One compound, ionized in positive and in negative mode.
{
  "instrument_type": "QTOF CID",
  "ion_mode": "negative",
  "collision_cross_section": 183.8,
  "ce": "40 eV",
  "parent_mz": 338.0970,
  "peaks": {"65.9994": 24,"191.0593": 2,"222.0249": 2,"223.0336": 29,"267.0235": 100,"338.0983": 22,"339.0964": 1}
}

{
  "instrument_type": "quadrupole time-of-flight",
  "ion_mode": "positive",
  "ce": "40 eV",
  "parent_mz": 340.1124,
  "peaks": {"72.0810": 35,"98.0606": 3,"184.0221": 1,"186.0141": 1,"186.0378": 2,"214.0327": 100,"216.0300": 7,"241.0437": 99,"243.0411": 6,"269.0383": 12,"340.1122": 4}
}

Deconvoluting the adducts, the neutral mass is 339.1043 from 338.0970 as [M-H]-, 339.1051 from 340.1124 as [M+H]+.
{"formula": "C18H17N3O2S", "fragments": "from the [M-H]- precursor, 267.0235 C14H7N2O2S-, 223.0336 C13H7N2S-", "smiles": "O=C(Cc1nc2scc(-c3ccccc3)c2c(=O)[nH]1)N1CCCC1", "name": "2-[2-oxo-2-(pyrrolidin-1-yl)ethyl]-5-phenyl-3H,4H-thieno[2,3-d]pyrimidin-4-one"}
